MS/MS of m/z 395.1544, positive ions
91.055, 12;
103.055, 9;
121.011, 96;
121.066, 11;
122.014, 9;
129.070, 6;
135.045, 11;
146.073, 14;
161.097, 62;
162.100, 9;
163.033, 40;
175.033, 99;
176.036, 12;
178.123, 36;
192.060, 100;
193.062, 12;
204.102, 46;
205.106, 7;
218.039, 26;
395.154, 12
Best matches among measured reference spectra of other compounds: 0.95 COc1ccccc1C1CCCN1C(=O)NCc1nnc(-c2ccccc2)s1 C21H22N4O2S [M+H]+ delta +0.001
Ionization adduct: [M+H]+
Mass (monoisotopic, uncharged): 394.1463
Elemental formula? C21H22N4O2S
The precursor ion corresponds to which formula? C21H23N4O2S+
Note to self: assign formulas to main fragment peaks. 218.039 C10H8N3OS+, 204.102 C12H14NO2+, 192.060 C9H10N3S+, 178.123 C11H16NO+, 175.033 C9H7N2S+, 163.033 C8H7N2S+, 161.097 C11H13O+, 91.055 C7H7+
Which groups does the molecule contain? methoxy; urea; benzene ring; pyrrolidine
Structure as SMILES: COc1ccc(C2CCCN2C(=O)NCc2nnc(-c3ccccc3)s2)cc1
Which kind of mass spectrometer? Bruker timsTOF Pro 2
Which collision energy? 20/40/60 eV combined
Collision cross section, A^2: 198.1
